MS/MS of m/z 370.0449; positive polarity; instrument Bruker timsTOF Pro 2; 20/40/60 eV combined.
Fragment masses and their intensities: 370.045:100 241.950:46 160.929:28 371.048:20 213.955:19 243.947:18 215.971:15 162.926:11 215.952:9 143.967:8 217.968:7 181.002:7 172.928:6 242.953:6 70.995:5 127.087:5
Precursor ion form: [M+H]+. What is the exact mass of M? 369.0372. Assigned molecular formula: C15H16ClN3O2S2. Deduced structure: c1(C(=O)N2CCNC(=O)C2(C)C)sc(-c2ccc(Cl)s2)nc1C.
